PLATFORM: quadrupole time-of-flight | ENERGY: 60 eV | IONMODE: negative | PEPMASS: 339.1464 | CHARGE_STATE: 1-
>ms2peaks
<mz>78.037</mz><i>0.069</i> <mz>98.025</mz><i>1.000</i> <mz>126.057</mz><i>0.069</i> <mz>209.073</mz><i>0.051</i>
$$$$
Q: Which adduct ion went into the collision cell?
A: [M-H]-
Q: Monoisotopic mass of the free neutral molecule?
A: 340.1535
Q: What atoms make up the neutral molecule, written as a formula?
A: C18H20N4O3
Q: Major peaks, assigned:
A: 209.073 C13H9N2O-, 126.057 C6H8NO2-, 98.025 C4H4NO2-
Q: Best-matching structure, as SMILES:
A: CC(C(=O)N(C)Cc1cc(-c2ccccc2)[nH]n1)N1C(=O)CCC1=O
